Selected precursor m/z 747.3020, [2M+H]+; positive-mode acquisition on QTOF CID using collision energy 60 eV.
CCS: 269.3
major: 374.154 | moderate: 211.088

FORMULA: C19H23N3O3S
SMILES: CC1CN(C(=O)NCc2ccc(-c3ccncc3)cc2)CCS(=O)(=O)C1
NAME: 6-methyl-1,1-dioxo-N-{[4-(pyridin-4-yl)phenyl]methyl}-1lambda6,4-thiazepane-4-carboxamide
